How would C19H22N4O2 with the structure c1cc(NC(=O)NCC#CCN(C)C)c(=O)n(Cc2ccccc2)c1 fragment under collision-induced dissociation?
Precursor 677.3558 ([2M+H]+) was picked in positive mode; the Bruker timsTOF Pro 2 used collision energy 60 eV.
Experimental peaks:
mz 91.055 i 80
mz 113.108 i 29
mz 168.102 i 20
mz 201.092 i 14
mz 201.102 i 100
mz 294.122 i 19
